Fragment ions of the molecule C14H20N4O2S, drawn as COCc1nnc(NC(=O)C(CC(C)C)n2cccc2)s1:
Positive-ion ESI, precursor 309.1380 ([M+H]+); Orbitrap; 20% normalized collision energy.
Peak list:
strong (>30%): 309.1374 [C14H21N4O2S+] 136.1118 [C9H14N+]
medium (5-30%): 249.1054 214.1005 [C9H16N3OS+] 193.0428 [C9H9N2OS+] 146.0380 [C4H8N3OS+] 80.0492 [C5H6N+]
weak (<5%): 221.1105 205.1334 164.1067 [C10H14NO+]
